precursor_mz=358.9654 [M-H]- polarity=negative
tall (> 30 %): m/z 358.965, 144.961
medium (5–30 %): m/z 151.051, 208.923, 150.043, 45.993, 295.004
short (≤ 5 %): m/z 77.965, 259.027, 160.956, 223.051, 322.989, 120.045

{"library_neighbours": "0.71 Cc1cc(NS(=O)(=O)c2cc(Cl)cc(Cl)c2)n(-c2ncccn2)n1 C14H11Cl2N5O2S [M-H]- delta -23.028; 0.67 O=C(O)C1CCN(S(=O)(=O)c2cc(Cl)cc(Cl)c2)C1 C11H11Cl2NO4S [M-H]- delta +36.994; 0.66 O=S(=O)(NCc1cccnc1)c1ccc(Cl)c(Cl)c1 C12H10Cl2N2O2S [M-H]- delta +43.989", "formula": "C13H10Cl2N2O4S", "precursor_ion": "C13H9Cl2N2O4S-", "fragments": "208.923 C6H3Cl2O2S-; 151.051 C7H7N2O2-; 150.043 C7H6N2O2-; 144.961 C6H3Cl2-; 45.993 NO2-", "smiles": "Clc1ccc(Cl)c(S(=O)(=O)Nc2ccc([N+](=O)[O-])cc2C)c1", "instrument": "Orbitrap ID-X", "collision_energy": "NCE 20/45/60 merged"}
